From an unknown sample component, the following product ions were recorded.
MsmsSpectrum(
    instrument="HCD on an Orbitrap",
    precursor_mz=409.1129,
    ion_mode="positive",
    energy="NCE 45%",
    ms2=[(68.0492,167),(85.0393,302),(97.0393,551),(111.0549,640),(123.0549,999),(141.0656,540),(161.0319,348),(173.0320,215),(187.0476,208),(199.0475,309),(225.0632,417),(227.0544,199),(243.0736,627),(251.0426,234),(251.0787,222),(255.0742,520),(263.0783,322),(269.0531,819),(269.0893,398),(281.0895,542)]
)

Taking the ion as [M+H]+, the neutral mass is 409.1129 - 1.0073 = 408.1056 Da.
Taking C18H15F3N4O4 from the 104 candidates at 5 ppm (+2.7 ppm error, RDBE 12).
Can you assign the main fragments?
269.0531 C12H8F3N2O2+, loss of C6H8N2O2
243.0736 C11H10F3N2O+, loss of C7H6N2O3
123.0549 C6H7N2O+, loss of C12H9F3N2O3
111.0549 C5H7N2O+, loss of C13H9F3N2O3
97.0393 C4H5N2O+, loss of C14H11F3N2O3
Here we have Contezolid, C18H15F3N4O4, whose SMILES is O=C1C=CN(c2c(F)cc(N3CC(CNc4ccon4)OC3=O)c(F)c2F)CC1.
